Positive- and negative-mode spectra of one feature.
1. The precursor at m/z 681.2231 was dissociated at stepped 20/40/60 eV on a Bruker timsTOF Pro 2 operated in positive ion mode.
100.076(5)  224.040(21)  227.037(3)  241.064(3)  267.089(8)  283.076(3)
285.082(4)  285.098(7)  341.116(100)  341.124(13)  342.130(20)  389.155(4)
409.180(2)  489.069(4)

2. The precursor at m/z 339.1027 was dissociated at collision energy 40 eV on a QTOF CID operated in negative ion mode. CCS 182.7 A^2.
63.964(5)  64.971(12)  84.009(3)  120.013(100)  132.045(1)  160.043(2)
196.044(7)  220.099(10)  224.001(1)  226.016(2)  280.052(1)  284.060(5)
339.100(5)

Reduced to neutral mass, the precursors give 340.1079 from 681.2231 as [2M+H]+; 340.1100 from 339.1027 as [M-H]-.
Question: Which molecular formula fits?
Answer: C15H20N2O5S
Question: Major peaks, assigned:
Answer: from the [2M+H]+ precursor, 341.116 C15H21N2O5S+; 241.064 C10H13N2O3S+; 100.076 C5H10NO+
Question: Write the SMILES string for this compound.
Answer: C=CCNS(=O)(=O)c1cccc(C(=O)NCC2OCCCO2)c1
Question: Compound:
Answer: N-[(1,3-dioxan-2-yl)methyl]-3-[(prop-2-en-1-yl)sulfamoyl]benzamide
